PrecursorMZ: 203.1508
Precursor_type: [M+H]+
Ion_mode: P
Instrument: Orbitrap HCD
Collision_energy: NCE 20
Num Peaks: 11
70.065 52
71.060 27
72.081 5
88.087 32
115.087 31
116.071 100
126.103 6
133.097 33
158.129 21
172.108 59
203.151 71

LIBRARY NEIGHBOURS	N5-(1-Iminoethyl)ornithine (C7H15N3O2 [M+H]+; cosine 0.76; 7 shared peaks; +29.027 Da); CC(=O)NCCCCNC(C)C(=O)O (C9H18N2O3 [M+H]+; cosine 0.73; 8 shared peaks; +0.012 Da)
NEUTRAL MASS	202.1430
CANDIDATE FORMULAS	C8H18N4O2 (+2.7 ppm)
FORMULA	C8H18N4O2
RDBE	2
CLASS	Organic acids and derivatives > Carboxylic acids and derivatives > Amino acids, peptides, and analogues
SMILES	CN=C(NC)NCCCC(N)C(=O)O
NAME	Symmetric dimethylarginine
